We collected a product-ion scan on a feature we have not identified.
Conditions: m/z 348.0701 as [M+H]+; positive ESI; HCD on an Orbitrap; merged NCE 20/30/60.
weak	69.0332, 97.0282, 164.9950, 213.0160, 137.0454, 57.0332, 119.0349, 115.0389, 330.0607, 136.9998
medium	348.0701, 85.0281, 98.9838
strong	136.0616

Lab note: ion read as [M+H]+, so M = 348.0701 - 1.0073 = 347.0628 Da.
5 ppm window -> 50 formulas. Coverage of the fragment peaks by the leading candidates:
C8H16F2N5O4PS -0.1 ppm, 99%
C10H14N5O7P -0.8 ppm, 100%
C11H14ClN5O6 -1.3 ppm, 100%
Coverage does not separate C10H14N5O7P from C11H14ClN5O6; the formula is C10H14N5O7P (-0.8 ppm, RDBE 7).
Peak-by-peak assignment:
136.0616 C5H6N5+, loss of C5H9O7P; protonated adenine
98.9838 H4O4P+, loss of C10H11N5O3
97.0282 C5H5O2+, loss of C5H10N5O5P
85.0281 C4H5O2+, loss of C6H10N5O5P
69.0332 C4H5O+, loss of C6H10N5O6P
Structural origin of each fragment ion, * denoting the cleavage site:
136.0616 *n1cnc2c(N)ncnc21
98.9838 *OP(=O)(O)O
Annotated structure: 3'-Adenylic acid (C10H14N5O7P), Nc1ncnc2c1ncn2C1OC(CO)C(OP(=O)(O)O)C1O
To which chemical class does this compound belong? Nucleosides, nucleotides, and analogues / Ribonucleoside 3'-phosphates
